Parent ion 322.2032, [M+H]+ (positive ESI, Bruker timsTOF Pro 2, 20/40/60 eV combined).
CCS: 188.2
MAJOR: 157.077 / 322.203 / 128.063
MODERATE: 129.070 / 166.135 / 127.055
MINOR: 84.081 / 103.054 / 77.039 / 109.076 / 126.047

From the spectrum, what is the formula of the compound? C19H23N5. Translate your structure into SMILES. Cn1nccc1C1CCN(Cc2cc(-c3ccccc3)[nH]n2)CC1.
